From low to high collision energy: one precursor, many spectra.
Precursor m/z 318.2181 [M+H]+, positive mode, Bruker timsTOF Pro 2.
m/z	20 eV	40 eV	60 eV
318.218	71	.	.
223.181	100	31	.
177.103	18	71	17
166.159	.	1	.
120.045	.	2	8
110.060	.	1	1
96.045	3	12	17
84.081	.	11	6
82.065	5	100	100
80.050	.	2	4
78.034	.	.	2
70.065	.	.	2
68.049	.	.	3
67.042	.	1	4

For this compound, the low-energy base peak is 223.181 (C13H23N2O+) and the high-energy base peak is 82.065 (C5H8N+).
Fragments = 223.181 C13H23N2O+; 177.103 C10H13N2O+; 96.045 C5H6NO+; 84.081 C5H10N+; 82.065 C5H8N+
Formula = C18H27N3O2
Smiles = O=C(CN1CCC(Oc2cccnc2)C1)NCC1CCCCC1
